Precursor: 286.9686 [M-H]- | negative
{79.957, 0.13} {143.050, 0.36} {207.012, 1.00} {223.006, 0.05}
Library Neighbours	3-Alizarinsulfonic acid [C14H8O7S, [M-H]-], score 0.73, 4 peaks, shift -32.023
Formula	C10H8O6S2
Diagnostic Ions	79.957 = SO3 radical anion
Class	Naphthalenes / Naphthalene sulfonic acids and derivatives
Smiles	O=S(=O)(O)c1cccc2c(S(=O)(=O)O)cccc12
Name	1,5-NAPHTHALENEDISULFONIC ACID
Instrument	Orbitrap ID-X
Collision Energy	45% (normalized)
